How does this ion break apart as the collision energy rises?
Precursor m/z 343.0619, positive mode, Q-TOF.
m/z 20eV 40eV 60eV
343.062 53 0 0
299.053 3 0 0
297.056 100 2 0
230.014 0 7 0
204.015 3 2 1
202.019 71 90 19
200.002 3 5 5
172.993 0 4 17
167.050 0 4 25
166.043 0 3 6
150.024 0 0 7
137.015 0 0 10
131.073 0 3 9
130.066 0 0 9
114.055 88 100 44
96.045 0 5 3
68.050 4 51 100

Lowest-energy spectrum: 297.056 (C14H15Cl2N2O+) on top. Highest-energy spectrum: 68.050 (C4H6N+) on top.
Adduct	[M+H]+
Formula	C15H16Cl2N2O3
Smiles	O=C(O)C1CCC(C(=O)N2CCc3ccc(Cl)c(Cl)c3C2)N1
